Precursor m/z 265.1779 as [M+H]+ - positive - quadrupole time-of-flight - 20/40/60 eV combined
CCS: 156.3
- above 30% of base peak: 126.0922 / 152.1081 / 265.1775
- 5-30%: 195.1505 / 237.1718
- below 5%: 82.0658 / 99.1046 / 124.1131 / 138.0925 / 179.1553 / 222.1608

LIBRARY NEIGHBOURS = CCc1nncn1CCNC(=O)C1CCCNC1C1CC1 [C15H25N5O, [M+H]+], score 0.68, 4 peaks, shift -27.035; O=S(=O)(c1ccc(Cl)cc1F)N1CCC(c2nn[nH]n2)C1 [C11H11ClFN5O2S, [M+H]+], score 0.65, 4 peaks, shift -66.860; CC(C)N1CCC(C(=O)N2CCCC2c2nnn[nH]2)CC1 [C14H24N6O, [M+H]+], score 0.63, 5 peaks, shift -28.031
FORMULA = C12H20N6O
GROUPS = amide; tertiary amine; pyrrolidine
SMILES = CN(C)CC1(C(=O)N2CCCC2c2nnn[nH]2)CC1
NAME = dimethyl({1-[2-(1H-1,2,3,4-tetrazol-5-yl)pyrrolidine-1-carbonyl]cyclopropyl}methyl)amine
